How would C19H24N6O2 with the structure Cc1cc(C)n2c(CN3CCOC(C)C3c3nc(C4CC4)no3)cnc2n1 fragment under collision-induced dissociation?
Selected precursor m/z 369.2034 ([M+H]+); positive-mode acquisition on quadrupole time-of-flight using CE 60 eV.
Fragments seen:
95.0612 <11> <C5H7N2+> / 107.0615 <10> <C6H7N2+> / 108.0565 <3> <C5H6N3+> / 112.0764 <12> <C6H10NO+> / 120.0562 <2> <C6H6N3+> / 121.0761 <3> <C7H9N2+> / 133.0768 <3> <C8H9N2+> / 148.0879 <94> <C8H10N3+> / 158.0724 <4> <C9H8N3+> / 159.0789 <3> / 160.0879 <100> <C9H10N3+> / 162.1008 <3>
CCS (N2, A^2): 178.9
